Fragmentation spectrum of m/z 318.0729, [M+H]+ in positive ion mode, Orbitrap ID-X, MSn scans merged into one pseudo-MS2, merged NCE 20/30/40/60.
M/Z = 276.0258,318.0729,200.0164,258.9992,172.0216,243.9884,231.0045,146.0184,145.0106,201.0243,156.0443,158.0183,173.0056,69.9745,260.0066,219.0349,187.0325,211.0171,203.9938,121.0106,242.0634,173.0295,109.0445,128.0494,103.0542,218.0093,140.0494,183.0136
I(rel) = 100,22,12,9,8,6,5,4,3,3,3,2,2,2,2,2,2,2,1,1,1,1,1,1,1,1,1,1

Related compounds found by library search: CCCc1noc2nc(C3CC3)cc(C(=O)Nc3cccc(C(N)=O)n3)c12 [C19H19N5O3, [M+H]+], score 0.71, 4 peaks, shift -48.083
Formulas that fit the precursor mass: C15H15N3OS2 (-0.1 ppm), C11H12FN3O7 (-1.0 ppm), C12H16NO7P (-2.6 ppm), C23H8FN (+4.9 ppm); 31 CHNOPSFCl formulas within 5 ppm
Proposed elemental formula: C15H15N3OS2
Major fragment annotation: 276.0258 C12H10N3OS2+, 258.9992 C12H7N2OS2+, 243.9884 C12H6NOS2+
List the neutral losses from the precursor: C3H6 (propene) to 276.0258
Substructures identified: thioether, benzene ring, thiophene, pyrimidine
Connectivity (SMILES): CC(C)Sc1nc2sc(-c3ccccc3)cc2c(=O)n1N
